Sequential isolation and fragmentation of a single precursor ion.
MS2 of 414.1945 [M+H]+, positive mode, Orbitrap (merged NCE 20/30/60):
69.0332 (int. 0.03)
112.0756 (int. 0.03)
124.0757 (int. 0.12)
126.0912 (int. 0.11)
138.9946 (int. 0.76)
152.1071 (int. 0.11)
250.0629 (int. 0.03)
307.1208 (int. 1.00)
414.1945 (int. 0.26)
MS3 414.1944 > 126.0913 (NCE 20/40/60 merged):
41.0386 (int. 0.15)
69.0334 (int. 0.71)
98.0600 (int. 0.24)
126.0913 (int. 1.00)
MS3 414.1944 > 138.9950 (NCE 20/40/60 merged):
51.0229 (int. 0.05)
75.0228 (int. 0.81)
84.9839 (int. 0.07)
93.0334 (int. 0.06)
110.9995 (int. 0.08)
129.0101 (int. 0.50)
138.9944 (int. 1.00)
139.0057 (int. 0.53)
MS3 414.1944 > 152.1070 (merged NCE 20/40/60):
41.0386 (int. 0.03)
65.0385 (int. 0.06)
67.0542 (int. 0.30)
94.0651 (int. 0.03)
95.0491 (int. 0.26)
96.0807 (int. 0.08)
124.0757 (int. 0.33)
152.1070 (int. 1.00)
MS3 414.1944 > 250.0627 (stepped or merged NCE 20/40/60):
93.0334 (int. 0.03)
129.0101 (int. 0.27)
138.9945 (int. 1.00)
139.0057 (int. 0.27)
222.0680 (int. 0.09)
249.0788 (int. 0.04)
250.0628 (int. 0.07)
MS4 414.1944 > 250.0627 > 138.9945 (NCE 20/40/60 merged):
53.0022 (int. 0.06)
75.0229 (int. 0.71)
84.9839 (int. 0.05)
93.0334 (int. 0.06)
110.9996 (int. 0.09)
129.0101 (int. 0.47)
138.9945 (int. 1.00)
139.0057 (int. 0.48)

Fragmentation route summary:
C23H29ClN3O2+ -(C16H17ClN2O)-> C7H12NO+
C23H29ClN3O2+ -(C16H25N3O)-> C7H4ClO+
C23H29ClN3O2+ -(C14H15ClN2O)-> C9H14NO+
C23H29ClN3O2+ -(C10H16N2)-> C13H13ClNO2+ -(C6H9NO)-> C7H4ClO+
From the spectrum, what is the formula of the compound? C23H28ClN3O2. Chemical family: Benzoyl derivatives. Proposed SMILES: CN(CCCNC(=O)C1CCCN(C(=O)c2cccc(Cl)c2)C1)c1ccccc1.
